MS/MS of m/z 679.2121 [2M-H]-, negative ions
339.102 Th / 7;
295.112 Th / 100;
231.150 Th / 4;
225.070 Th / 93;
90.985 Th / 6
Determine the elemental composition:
C15H20N2O5S
Major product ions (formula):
339.102 C15H19N2O5S-; 295.112 C14H19N2O3S-; 225.070 C10H13N2O2S-
2D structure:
Cc1ccc(NC(=O)C(C)(C)C(=O)O)cc1N1CCCS1(=O)=O
Instrument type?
Bruker timsTOF Pro 2
Collision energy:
40 eV
Collision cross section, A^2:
235.1
